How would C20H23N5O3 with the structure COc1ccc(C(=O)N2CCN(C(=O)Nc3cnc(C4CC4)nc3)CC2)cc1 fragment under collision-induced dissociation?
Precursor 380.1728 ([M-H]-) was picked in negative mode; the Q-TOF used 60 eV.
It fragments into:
92.027,59 C4H2N3-;
106.043,6 C5H4N3-;
107.050,39 C7H7O-;
107.061,11 C6H7N2-;
117.021,5 C5HN4-;
118.029,4 C7H4NO-;
120.021,48 C5H2N3O-;
134.072,56 C7H8N3-;
135.032,4 C5H3N4O-;
147.032,4 C6H3N4O-;
148.040,100 C8H6NO2-;
150.055,16 C8H8NO2-;
160.040,16 C9H6NO2-;
161.048,5 C7H5N4O-;
162.056,26 C9H8NO2-;
176.071,9 C10H10NO2-
CCS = 207.3
